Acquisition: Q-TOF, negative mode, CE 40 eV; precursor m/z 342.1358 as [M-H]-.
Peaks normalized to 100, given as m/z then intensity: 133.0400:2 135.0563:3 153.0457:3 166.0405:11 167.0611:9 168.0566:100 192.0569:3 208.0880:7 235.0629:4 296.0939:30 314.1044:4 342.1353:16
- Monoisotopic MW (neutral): 343.1433
- Molecular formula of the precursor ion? C20H16N5O-
- Identify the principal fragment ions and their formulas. 296.0939 C18H10N5-, 168.0566 C10H6N3-, 166.0405 C10H4N3-
- Which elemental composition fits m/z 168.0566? C10H6N3-
- Loss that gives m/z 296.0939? C2H6O
- Molecular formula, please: C20H17N5O
- What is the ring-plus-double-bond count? 15
- Substructures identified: amide, nitrile, benzene ring, pyridine, pyrrolidine
- Structure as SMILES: N#Cc1cnc2ccccc2c1NC1CCN(C(=O)c2ccccn2)C1
